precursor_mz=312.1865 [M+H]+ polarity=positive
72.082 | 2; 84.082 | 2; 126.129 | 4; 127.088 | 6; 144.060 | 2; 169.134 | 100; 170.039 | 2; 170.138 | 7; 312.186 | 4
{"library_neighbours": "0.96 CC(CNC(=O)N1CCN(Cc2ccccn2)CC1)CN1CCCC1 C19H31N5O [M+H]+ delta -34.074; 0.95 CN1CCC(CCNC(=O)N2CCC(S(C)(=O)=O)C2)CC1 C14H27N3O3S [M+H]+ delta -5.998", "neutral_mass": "311.1780", "candidate_formulas": "C11H26FN5O2S (+0.3 ppm), C14H25N5OS (+4.0 ppm), C16H23F2N3O (-5.4 ppm), C18H27ClFN (-7.7 ppm); 20 CHNOPSFCl formulas within 10 ppm", "formula": "C14H25N5OS", "fragments": "169.134 C9H17N2O+, 127.088 C6H11N2O+, 126.129 C8H16N+", "smiles": "n1nc(NC(=O)NCC(CC)N2CCCC2)sc1C(C)C", "instrument": "Bruker timsTOF Pro 2", "collision_energy": "20/40/60 eV combined", "ccs": "178.2"}
